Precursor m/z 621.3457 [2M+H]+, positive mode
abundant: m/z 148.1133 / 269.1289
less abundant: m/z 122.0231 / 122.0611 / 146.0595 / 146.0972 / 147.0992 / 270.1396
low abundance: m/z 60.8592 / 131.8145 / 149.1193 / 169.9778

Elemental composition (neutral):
C19H22N2O2
Which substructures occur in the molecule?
amide; benzene ring; pyridine
Structure, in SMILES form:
Cc1cc2c(cc1C)N(C(=O)c1ncccc1OC(C)C)CC2
Which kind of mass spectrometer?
Bruker timsTOF Pro 2
Energy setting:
60 eV
CCS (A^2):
235.7
